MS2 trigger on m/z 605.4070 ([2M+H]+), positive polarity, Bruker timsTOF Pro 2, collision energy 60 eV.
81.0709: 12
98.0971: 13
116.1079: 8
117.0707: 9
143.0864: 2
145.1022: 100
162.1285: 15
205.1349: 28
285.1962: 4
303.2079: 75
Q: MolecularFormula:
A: C18H26N2O2
Q: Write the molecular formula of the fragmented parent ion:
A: C36H53N4O4+
Q: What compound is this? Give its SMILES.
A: N(C(=O)NCCC1Cc2ccccc2C1)C1CCC(O)CC1
